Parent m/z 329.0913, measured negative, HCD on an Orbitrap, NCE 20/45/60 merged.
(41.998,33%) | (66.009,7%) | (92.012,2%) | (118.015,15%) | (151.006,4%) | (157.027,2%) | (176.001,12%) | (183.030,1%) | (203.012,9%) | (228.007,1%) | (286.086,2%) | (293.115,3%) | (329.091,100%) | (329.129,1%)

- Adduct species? [M-H]-
- what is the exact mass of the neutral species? 330.0996
- Top-ranked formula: C15H15ClN6O
- Precursor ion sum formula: C15H14ClN6O-
- Groups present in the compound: aniline nitrogen, benzene ring, piperidine, aryl chloride
- Elucidated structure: Clc1cccc(Nc2nc3nonc3nc2N2CCCCC2)c1
